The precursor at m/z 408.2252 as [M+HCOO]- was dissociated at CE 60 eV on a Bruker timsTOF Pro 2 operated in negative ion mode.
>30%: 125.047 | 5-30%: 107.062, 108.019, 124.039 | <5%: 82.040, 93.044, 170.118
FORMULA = C18H29N5O3
FRAGMENTS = 125.047 C4H5N4O-; 124.039 C6H6NO2-; 108.019 C4H2N3O-; 107.062 C6H7N2-; 82.040 C3H4N3-
SMILES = CCCC1CC(C(=O)N2CCC(n3cnc(C(N)=O)c3N)CC2)CCO1
